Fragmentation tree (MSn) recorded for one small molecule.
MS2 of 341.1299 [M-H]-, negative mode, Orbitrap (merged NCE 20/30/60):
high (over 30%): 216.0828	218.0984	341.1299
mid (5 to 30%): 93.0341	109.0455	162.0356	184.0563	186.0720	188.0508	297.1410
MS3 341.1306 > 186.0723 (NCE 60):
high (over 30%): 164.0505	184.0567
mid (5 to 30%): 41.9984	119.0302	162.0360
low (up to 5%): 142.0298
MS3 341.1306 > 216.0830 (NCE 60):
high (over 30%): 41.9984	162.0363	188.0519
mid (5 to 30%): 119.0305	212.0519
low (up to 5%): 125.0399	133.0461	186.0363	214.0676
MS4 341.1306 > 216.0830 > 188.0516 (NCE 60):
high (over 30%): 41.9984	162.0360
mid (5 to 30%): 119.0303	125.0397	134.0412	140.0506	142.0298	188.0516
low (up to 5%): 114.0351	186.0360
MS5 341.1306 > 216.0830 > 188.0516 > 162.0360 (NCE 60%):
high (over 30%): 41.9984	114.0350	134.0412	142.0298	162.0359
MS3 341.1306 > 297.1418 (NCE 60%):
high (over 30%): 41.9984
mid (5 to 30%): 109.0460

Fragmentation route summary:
C19H18FN2O3- -(C7H9NO3)-> C12H9FN-
C19H18FN2O3- -(CO2)-> C18H18FN2O-
State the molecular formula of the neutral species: C19H19FN2O3. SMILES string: c1(CC2CCCCN2C(=O)c2cccc(C(=O)O)n2)ccc(F)cc1.
